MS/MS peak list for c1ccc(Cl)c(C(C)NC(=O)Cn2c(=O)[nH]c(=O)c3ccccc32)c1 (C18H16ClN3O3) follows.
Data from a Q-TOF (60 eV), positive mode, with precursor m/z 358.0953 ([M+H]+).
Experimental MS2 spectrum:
77.0398 (328, C6H5+), 102.0473 (32, C8H6+), 103.0551 (999, C8H7+), 105.0342 (73), 132.0451 (919, C8H6NO+), 139.0317 (365, C8H8Cl+)
